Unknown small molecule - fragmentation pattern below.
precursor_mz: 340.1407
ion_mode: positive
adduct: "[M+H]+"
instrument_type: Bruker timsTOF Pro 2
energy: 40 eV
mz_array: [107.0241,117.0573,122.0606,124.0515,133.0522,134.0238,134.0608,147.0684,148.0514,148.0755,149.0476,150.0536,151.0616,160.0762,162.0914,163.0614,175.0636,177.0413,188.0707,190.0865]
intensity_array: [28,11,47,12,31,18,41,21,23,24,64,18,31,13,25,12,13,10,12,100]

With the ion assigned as [M+H]+, the free molecule has mass 340.1407 - 1.0073 = 339.1334.
Entry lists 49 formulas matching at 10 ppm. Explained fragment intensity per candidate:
C17H17N5O3 +0.8 ppm, 100%
C14H18FN5O4 -2.5 ppm, 100%
C12H18ClN9O +3.4 ppm, 100%
C11H18N9O2P +3.9 ppm, 100%
C15H22N3O4P -4.0 ppm, 100%
Coverage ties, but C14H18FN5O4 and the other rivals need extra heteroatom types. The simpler C17H17N5O3 is right (+0.8 ppm; RDBE 12).
With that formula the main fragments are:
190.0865 C11H12NO2+, loss of C6H6N4O
162.0914 C10H12NO+, loss of C7H6N4O2
151.0616 C6H7N4O+, loss of C11H11NO2
149.0476 C6H5N4O+, loss of C11H13NO2
134.0608 C8H8NO+, loss of C9H10N4O2
133.0522 C6H5N4+, loss of C11H13NO3
122.0606 C7H8NO+, loss of C10H10N4O2
These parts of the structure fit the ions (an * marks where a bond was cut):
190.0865 *C1CC(=O)N(c2ccc(OC)cc2)C1
151.0616 *Nc1ncnc2onc(C)c12
149.0476 *Nc1ncnc2onc(C)c12
134.0608 *CN(*)c1ccc(OC)cc1
Best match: 1-(4-methoxyphenyl)-4-({3-methyl-[1,2]oxazolo[5,4-d]pyrimidin-4-yl}amino)pyrrolidin-2-one (C17H17N5O3), SMILES COc1ccc(N2CC(Nc3ncnc4onc(C)c34)CC2=O)cc1
